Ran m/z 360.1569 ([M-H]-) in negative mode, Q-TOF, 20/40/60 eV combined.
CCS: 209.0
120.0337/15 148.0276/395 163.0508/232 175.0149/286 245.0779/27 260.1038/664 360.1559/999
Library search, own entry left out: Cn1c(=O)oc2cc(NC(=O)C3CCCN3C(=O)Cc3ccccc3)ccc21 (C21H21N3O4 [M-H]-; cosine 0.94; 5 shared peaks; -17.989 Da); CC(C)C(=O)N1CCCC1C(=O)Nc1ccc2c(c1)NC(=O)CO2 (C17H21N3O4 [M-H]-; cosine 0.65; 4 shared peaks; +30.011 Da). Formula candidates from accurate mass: C11H23N9O3S (-0.8 ppm), C18H23N3O5 (+1.1 ppm), C10H27N5O7S (+2.9 ppm), C11H28N3O8P (+7.7 ppm), C14H19N9O3 (+8.6 ppm); 65 CHNOPSFCl formulas within 10 ppm. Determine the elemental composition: C18H23N3O5. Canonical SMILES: Cn1c(=O)oc2cc(NC(=O)C3CCN(C(=O)OC(C)(C)C)C3)ccc21. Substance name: tert-butyl 3-[(3-methyl-2-oxo-2,3-dihydro-1,3-benzoxazol-6-yl)carbamoyl]pyrrolidine-1-carboxylate.
